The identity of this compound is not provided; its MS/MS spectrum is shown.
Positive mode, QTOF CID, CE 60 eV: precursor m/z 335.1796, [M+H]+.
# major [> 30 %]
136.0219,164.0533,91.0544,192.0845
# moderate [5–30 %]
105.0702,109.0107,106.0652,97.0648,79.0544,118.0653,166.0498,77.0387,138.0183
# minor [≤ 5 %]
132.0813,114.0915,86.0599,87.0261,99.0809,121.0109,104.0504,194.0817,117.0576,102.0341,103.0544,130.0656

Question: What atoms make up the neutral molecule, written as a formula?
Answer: C18H26N2O2S
Question: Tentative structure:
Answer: CC(NC(=O)C(c1ccccc1)N1CCSCC1)C1CCCO1
Question: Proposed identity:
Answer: N-[1-(oxolan-2-yl)ethyl]-2-phenyl-2-(thiomorpholin-4-yl)acetamide
